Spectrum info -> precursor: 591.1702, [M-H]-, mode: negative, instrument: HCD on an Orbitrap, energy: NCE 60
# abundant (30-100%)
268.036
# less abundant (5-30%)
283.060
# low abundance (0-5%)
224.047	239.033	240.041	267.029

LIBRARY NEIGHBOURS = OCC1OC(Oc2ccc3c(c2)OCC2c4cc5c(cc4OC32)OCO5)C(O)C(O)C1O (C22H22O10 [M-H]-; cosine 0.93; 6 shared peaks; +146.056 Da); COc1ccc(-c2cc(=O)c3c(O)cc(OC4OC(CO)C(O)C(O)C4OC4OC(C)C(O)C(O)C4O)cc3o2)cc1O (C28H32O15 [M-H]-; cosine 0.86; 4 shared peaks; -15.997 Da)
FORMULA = C28H32O14
PRECURSOR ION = C28H31O14-
RDBE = 13
SMILES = COc1ccc(-c2coc3cc(OC4OC(COC5OC(C)C(O)C(O)C5O)C(O)C(O)C4O)cc(O)c3c2=O)cc1
